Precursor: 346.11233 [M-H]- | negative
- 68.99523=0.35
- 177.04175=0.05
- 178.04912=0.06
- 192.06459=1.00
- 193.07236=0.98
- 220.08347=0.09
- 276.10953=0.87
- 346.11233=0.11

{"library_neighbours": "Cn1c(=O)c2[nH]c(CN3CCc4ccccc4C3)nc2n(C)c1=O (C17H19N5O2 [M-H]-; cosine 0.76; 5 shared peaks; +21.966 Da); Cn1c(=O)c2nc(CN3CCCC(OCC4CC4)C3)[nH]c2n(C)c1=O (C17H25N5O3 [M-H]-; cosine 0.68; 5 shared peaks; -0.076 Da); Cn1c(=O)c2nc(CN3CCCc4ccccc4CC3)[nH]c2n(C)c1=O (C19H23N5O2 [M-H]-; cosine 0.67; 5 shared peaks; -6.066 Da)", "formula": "C13H16F3N5O3", "smiles": "C1CC(O)(C(F)(F)F)CN1Cc1nc2c([nH]1)c(=O)n(C)c(=O)n2C", "instrument": "Orbitrap ID-X", "collision_energy": "NCE 45%"}
